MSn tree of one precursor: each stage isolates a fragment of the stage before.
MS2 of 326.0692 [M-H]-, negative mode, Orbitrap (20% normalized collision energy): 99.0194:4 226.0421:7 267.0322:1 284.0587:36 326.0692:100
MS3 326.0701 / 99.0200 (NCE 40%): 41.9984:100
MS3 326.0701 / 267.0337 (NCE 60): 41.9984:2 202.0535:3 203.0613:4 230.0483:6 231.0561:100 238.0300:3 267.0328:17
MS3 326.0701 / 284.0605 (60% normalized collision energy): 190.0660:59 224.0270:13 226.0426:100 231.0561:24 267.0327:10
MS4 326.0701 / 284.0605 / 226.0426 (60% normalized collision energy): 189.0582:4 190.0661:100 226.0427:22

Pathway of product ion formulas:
C17H13ClN3O2-, minus C14H10ClN gives C3H3N2O2-
C17H13ClN3O2-, minus C2H5NO gives C15H8ClN2O-
C17H13ClN3O2-, minus C2H2O gives C15H11ClN3O-, minus CH2N2O gives C14H9ClN-
{"formula": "C17H14ClN3O2", "smiles": "CC(=O)NNC(=O)c1[nH]c2ccc(Cl)cc2c1-c1ccccc1"}
